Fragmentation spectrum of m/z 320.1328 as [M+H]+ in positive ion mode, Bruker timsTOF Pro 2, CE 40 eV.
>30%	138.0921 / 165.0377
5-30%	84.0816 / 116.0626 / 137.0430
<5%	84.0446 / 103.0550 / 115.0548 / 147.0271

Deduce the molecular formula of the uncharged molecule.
C17H21NO3S
Enter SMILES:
O=S(=O)(CCC(=O)N1CC2CC2C1)c1ccc2c(c1)CCC2
